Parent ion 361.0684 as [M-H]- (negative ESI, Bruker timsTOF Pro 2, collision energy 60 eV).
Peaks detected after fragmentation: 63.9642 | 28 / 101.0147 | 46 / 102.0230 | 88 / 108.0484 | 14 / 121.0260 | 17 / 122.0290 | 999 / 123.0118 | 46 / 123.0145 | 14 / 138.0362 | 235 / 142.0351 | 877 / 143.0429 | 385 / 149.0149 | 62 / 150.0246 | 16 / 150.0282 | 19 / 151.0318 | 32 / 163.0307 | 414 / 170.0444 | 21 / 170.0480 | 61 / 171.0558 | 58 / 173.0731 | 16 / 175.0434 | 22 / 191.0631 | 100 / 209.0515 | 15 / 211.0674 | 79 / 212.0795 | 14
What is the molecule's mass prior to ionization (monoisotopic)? 362.0748. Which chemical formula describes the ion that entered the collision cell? C14H15F2N2O5S-. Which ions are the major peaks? 143.0429 C6H5F2N2-, 138.0362 C7H5FNO-, 122.0290 C3H8NO2S-. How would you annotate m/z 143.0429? C6H5F2N2-. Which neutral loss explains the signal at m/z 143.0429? C8H10O5S. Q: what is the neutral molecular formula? C14H16F2N2O5S. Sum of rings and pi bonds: 7. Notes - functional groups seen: carboxylic acid, amide, aniline nitrogen, sulfonamide, benzene ring, aryl fluoride. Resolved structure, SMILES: CCCS(=O)(=O)Nc1cc(NC(=O)C2(C(=O)O)CC2)c(F)cc1F.
